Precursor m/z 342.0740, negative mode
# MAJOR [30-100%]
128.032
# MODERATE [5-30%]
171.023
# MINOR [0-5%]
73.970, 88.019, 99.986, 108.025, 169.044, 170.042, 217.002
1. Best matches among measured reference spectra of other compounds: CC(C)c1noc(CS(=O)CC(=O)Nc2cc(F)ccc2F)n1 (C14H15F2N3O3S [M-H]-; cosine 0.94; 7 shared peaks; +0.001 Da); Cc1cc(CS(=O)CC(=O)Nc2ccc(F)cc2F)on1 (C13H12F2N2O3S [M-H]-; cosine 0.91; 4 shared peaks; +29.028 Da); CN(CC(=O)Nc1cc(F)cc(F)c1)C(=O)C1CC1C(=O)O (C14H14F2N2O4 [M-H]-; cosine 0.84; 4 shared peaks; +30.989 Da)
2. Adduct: [M-H]-
3. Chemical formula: C14H15F2N3O3S
4. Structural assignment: CC(C)c1noc(CS(=O)CC(=O)Nc2ccc(F)c(F)c2)n1
5. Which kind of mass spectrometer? Bruker timsTOF Pro 2
6. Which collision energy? 40 eV
7. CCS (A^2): 179.4
